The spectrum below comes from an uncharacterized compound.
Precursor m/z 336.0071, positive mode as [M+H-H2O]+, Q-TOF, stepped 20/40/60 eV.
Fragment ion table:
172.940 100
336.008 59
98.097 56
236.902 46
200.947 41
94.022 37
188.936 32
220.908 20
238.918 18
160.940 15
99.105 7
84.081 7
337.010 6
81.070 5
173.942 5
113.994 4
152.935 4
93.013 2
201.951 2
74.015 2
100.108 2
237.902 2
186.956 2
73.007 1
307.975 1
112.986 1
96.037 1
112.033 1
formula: C12H17BrFNO3S
name: 2-bromo-N-ethyl-4-fluoro-N-(2-hydroxy-2-methylpropyl)benzene-1-sulfonamide
smiles: CCN(CC(C)(C)O)S(=O)(=O)c1ccc(F)cc1Br
